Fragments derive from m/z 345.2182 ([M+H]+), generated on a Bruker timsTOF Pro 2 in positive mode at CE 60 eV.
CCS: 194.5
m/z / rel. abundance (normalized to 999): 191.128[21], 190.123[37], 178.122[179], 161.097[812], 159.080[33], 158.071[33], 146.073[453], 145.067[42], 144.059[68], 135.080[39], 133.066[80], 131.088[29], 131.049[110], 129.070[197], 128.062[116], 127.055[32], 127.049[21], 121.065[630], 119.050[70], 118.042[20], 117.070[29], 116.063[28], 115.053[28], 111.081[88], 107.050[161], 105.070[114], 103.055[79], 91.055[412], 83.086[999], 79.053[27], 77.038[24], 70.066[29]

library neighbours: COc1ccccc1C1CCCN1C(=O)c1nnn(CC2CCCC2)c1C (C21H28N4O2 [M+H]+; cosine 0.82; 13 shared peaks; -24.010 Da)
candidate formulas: C18H33O4P (-2.1 ppm), C20H28N2O3 (+2.7 ppm), C18H30F2N2S (+3.3 ppm), C17H32N2O3S (-7.1 ppm), C13H25FN8O2 (+7.2 ppm); 27 CHNOPSFCl formulas within 10 ppm
formula: C20H28N2O3
rdbe: 8
smiles: COc1ccc(C2CCN(C(=O)CNC(=O)CC3CCCC3)C2)cc1
name: 2-cyclopentyl-N-{2-[3-(4-methoxyphenyl)pyrrolidin-1-yl]-2-oxoethyl}acetamide
